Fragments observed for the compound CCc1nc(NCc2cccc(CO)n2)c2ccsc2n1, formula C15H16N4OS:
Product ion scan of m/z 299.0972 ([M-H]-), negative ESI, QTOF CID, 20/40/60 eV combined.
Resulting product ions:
BEGIN PEAKS
178.0446 = 100%,
299.0974 = 95%,
92.0326 = 11%,
269.0851 = 7%
END PEAKS
